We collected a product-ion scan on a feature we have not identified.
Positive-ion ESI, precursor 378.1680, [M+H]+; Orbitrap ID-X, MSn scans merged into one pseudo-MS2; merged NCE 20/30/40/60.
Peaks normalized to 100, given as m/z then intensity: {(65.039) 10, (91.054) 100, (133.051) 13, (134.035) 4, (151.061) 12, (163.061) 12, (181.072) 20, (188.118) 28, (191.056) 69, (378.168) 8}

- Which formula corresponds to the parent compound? C19H19N7O2
- Key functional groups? amide; benzene ring; pyrazole; pyrimidine
- Annotation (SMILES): Cc1cc(NC(=O)Cn2cnc3c(cnn3C)c2=O)n(Cc2ccccc2)n1
